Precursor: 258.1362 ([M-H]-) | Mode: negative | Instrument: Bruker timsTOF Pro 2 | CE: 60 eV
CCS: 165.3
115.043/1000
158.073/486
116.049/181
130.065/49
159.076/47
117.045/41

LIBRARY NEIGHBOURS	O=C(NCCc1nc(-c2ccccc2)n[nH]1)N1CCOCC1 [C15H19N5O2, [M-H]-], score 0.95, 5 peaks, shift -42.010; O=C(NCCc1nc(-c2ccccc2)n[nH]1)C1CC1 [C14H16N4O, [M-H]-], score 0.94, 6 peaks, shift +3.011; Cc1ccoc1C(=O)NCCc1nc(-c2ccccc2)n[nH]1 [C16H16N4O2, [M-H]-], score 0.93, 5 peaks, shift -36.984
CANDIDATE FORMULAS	C13H17N5O (+0.6 ppm), C10H18FN5O2 (-3.8 ppm), C11H22N3O2P (-5.7 ppm), C12H22ClN3O (-6.4 ppm), C7H19F2N5O3 (-8.2 ppm); 8 CHNOPSFCl formulas within 10 ppm
FORMULA	C13H17N5O
PRECURSOR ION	C13H16N5O-
SMILES	N(C)(C)C(=O)NCCc1nc(-c2ccccc2)n[nH]1
